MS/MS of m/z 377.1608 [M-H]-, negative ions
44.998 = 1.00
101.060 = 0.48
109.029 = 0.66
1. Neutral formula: C20H26O7
2. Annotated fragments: 109.029 C6H5O2-; 101.060 C5H9O2-; 44.998 CHO2-
3. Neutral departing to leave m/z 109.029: C14H20O5
4. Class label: Lactones / Gamma butyrolactones
5. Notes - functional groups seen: lactone; alcohol; furan
6. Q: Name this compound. challenge-201
7. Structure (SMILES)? CC1CC2OCC3(O)CCC(O)C(C14CC(c1ccoc1)OC4=O)C23CO
8. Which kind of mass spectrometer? Orbitrap ID-X
9. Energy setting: NCE 60%
